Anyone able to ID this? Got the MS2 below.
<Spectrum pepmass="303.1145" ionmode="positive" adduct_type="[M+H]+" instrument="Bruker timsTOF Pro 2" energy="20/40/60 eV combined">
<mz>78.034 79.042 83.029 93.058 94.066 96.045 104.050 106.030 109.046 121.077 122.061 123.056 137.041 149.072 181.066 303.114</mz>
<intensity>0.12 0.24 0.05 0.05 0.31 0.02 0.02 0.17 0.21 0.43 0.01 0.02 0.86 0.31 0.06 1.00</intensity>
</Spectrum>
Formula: C16H15FN2O3
Smiles: Cc1cccc(C(=O)OCCNC(=O)c2ccncc2)c1F
